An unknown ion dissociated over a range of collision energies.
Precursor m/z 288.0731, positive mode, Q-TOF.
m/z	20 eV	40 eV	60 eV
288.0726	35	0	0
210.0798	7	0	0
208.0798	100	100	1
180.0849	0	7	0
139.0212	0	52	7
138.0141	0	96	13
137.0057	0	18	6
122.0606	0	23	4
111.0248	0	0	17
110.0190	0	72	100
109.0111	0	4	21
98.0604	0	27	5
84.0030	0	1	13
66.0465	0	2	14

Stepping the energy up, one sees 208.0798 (C11H14NOS+) lose its lead to 110.0190 (C6H6S+).
Name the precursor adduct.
[M+H]+
Formula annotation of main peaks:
208.0798 C11H14NOS+; 139.0212 C7H7OS+; 138.0141 C7H6OS+; 137.0057 C7H5OS+; 110.0190 C6H6S+; 109.0111 C6H5S+; 98.0604 C5H8NO+
Suggest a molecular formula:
C12H17NO3S2
Elucidated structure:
c1c(C(=O)N2CCCC2)sc(C)c1CS(C)(=O)=O
